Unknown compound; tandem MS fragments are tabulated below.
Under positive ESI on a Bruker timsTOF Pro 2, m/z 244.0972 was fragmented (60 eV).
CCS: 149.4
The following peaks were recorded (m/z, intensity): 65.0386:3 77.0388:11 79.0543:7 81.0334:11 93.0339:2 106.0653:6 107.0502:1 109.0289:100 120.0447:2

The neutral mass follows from [M+H]+ as 244.0972 - 1.0073 = 243.0899 Da.
Got 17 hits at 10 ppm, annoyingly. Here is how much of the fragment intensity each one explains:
C7H13N7OS -1.3 ppm, 100%
C14H13NO3 +1.6 ppm, 100%
C11H14FNO4 -3.1 ppm, 100%
C9H14ClN5O +5.1 ppm, 100%
C8H14N5O2P +5.8 ppm, 100%
Result: C14H13NO3 (+1.6 ppm, RDBE 9). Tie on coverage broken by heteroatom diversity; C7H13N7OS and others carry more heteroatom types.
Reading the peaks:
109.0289 C6H5O2+, loss of C8H9NO
106.0653 C7H8N+, loss of C7H6O3
81.0334 C5H5O+, loss of C9H9NO2
79.0543 C6H7+, loss of C8H7NO3
77.0388 C6H5+, loss of C8H9NO3; phenyl
Identified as 4-(3-methylfuran-2-carbonyl)-3,4-dihydro-2H-1,4-benzoxazine (C14H13NO3); SMILES: Cc1ccoc1C(=O)N1CCOc2ccccc21
